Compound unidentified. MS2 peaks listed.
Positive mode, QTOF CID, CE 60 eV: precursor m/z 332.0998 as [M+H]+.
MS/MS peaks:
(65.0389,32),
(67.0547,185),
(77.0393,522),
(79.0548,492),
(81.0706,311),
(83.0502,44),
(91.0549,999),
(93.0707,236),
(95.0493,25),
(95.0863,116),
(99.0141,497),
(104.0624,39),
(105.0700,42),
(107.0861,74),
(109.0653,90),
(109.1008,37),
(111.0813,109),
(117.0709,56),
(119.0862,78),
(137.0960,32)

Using [M+H]+, the arithmetic 332.0998 - 1.0073 gives 331.0925 Da for M.
Taking C14H21NO4S2 from the 67 candidates at 10 ppm (+4.0 ppm error, RDBE 5).
Breaking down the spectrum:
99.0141 C4H5NS+, loss of C10H17O4S
93.0707 C7H9+, loss of C7H13NO4S2
91.0549 C7H7+, loss of C7H15NO4S2
81.0706 C6H9+, loss of C8H13NO4S2
79.0548 C6H7+, loss of C8H15NO4S2
77.0393 C6H5+, loss of C8H17NO4S2
67.0547 C5H7+, loss of C9H15NO4S2
Formula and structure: C14H21NO4S2; CS(=O)(=O)c1ccsc1NC(=O)CCCC1CCOCC1
